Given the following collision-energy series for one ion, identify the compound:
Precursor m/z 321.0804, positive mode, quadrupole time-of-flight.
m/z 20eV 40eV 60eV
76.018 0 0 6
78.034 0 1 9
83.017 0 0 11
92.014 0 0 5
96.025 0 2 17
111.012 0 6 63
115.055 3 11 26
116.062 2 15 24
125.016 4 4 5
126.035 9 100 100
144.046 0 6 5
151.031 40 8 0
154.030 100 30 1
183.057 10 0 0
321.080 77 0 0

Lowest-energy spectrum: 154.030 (C7H5FNO2+) on top. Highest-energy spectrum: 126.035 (C6H5FNO+) on top.
- Which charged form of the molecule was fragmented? [M+H]+
- What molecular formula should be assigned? C16H14ClFN2O2
- Structure, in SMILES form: COc1cnc(C(=O)N2CC(c3ccc(Cl)cc3)C2)c(F)c1
